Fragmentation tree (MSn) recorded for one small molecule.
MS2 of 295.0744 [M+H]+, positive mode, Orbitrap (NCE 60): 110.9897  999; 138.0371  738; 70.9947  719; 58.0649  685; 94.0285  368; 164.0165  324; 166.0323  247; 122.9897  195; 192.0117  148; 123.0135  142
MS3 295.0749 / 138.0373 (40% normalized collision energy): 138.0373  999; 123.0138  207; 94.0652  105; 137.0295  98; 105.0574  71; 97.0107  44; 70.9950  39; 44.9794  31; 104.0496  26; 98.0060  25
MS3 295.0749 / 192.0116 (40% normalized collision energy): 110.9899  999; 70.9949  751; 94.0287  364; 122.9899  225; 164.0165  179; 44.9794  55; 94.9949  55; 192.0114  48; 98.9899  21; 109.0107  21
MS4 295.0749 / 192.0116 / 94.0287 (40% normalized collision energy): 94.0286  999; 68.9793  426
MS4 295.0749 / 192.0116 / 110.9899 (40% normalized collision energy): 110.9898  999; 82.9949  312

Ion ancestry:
C13H15N2O4S+, minus C6H7NO4 gives C7H8NS+
C13H15N2O4S+, minus C4H9NO2 gives C9H6NO2S+, minus C4H2OS gives C5H4NO+
C13H15N2O4S+, minus C4H9NO2 gives C9H6NO2S+, minus C4H3NO gives C5H3OS+
formula: C13H14N2O4S
smiles: Cc1sc(-c2ccco2)nc1C(=O)N(C)C(C)C(=O)O
